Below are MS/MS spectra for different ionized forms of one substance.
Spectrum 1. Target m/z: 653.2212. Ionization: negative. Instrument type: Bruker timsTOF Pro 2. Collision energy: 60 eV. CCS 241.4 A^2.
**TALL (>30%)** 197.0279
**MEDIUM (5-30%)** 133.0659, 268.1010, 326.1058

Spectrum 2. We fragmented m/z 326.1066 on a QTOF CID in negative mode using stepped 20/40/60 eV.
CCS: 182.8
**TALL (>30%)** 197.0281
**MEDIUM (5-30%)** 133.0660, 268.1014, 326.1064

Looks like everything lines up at 327.1142 from 653.2212 as [2M-H]-, 327.1139 from 326.1066 as [M-H]- neutral.
Q: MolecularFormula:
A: C15H21NO5S
Q: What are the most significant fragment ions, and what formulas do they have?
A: from the [M-H]- precursor, 268.1014 C13H18NO3S-, 197.0281 C9H9O3S-, 133.0660 C9H9O-
Q: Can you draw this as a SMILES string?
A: CCC(C)N(CC(=O)O)S(=O)(=O)c1ccc2c(c1)CC(C)O2
